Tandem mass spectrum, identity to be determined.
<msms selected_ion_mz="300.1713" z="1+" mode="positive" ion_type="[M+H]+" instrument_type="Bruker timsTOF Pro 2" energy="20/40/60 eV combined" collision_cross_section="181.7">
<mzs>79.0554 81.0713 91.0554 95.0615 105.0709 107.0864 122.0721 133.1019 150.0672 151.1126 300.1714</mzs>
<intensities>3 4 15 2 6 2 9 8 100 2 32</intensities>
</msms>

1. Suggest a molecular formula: C17H21N3O2
2. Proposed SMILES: O=C1CN(C(=O)C2CC2C2CCCCC2)c2ccncc2N1
